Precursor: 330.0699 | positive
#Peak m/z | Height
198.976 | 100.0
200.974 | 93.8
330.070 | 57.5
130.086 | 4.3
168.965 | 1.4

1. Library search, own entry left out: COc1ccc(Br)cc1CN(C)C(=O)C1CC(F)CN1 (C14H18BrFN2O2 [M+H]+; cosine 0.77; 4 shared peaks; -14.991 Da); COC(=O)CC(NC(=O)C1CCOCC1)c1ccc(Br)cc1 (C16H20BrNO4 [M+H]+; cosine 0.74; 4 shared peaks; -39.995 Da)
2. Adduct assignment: [M+H]+
3. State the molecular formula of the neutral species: C14H20BrNO3
4. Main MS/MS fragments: 198.976 C8H8BrO+; 130.086 C6H12NO2+
5. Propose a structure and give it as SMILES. COc1cc(Br)ccc1CN1CC(OC)CC1CO
6. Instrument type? Bruker timsTOF Pro 2
7. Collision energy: 20 eV
8. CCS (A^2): 164.7
